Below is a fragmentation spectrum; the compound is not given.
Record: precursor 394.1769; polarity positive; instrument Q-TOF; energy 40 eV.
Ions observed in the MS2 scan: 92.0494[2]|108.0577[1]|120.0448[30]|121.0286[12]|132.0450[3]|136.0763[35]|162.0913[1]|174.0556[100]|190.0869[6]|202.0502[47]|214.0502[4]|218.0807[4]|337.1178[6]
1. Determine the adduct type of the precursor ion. [M+H]+
2. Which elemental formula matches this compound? C22H23N3O4
3. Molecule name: N-[4-(cyclopropylcarbamoyl)phenyl]-1-(3-methoxyphenyl)-5-oxopyrrolidine-3-carboxamide
4. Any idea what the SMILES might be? COc1cccc(N2CC(C(=O)Nc3ccc(C(=O)NC4CC4)cc3)CC2=O)c1
